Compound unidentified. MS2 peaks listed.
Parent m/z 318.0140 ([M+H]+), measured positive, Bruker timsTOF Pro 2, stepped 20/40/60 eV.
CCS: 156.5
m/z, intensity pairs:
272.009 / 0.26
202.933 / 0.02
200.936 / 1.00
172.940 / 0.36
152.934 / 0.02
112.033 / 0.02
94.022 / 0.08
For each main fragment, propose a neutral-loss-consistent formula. 272.009 C11H12BrFNO+; 200.936 C7H3BrFO+; 172.940 C6H3BrF+. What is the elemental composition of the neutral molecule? C12H13BrFNO3. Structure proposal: O=C(O)C(NC(=O)c1cc(F)ccc1Br)C(C)C.
